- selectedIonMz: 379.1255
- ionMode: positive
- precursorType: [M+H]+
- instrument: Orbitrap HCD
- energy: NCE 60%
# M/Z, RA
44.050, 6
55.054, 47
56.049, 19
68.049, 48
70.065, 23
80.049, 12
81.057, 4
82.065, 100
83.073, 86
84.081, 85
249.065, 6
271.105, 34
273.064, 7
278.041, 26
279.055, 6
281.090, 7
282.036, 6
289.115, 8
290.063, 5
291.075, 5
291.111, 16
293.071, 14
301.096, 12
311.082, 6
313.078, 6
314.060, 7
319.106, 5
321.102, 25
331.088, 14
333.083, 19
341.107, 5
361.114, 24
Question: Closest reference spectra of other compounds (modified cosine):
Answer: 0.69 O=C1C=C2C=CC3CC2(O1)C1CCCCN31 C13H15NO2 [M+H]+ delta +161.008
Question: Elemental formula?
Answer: C17H16F6N2O
Question: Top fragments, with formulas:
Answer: 84.081 C5H10N+, 83.073 C5H9N+, 82.065 C5H8N+
Question: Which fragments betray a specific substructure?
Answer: 84.081 = tetrahydropyridinium (piperidine type)
Question: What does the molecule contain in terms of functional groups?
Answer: alcohol, secondary amine, benzene ring, pyridine, piperidine, trifluoromethyl
Question: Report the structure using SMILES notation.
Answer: OC(c1cc(C(F)(F)F)nc2c(C(F)(F)F)cccc12)C1CCCCN1
Question: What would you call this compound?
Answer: mefloquine
